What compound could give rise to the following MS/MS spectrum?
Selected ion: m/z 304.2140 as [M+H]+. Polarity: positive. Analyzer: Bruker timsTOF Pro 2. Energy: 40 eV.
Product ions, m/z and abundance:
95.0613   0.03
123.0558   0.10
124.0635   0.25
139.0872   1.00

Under [M+H]+, neutral M equals 304.2140 - 1.0073 = 303.2067 Da.
With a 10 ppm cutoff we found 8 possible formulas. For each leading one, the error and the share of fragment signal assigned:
C13H26FN5O2 -1.1 ppm, 93%
C16H25N5O +2.7 ppm, 100%
C14H30N3O2P -2.8 ppm, 93%
C13H29N5OS -8.4 ppm, 93%
Best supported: C16H25N5O, mass error +2.7 ppm, RDBE 7.
Product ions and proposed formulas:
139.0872 C7H11N2O+, loss of C9H15N3
123.0558 C6H7N2O+, loss of C10H19N3
Pieces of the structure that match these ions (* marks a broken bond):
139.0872 *Cc1c(C)nn(C)c1OC
123.0558 *c1c(C)nn(C)c1OC
Answer: C16H25N5O, COc1c(CN2CCCC(n3cc(C)cn3)C2)c(C)nn1C
